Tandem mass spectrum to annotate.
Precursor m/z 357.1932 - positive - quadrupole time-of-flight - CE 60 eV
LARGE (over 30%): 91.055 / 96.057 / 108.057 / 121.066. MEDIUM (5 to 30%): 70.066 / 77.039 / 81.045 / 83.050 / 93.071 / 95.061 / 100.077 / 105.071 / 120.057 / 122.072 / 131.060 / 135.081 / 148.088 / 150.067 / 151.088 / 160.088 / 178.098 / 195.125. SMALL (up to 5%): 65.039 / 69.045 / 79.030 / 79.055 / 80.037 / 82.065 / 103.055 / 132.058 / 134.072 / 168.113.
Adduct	[M+H]+
Formula	C19H24N4O3
Smiles	COc1ccccc1CCC(=O)NC1CCOCC1Nc1ccncn1
Name	3-(2-methoxyphenyl)-N-[(3S,4S)-3-[(pyrimidin-4-yl)amino]oxan-4-yl]propanamide
